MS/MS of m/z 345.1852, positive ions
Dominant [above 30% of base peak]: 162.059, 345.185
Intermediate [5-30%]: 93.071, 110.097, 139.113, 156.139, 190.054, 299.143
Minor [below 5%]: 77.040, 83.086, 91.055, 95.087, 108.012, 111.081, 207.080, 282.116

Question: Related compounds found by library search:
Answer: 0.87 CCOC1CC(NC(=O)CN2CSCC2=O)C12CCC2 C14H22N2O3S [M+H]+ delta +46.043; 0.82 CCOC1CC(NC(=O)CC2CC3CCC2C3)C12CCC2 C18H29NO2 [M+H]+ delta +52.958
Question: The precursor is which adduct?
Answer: [M+H]+
Question: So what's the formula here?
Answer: C16H28N2O4S
Question: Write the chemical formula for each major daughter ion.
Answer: 299.143 C14H23N2O3S+, 190.054 C7H12NO3S+, 162.059 C6H12NO2S+, 156.139 C9H18NO+, 139.113 C9H15O+, 111.081 C7H11O+, 110.097 C7H12N+, 93.071 C7H9+
Question: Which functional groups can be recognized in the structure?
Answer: amide, sulfonamide, piperidine
Question: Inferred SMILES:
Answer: CCOC1CC(NC(=O)C2CCN(S(C)(=O)=O)CC2)C12CCC2
Question: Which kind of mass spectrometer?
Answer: Bruker timsTOF Pro 2
Question: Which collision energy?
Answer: 20 eV
Question: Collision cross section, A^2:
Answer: 175.7
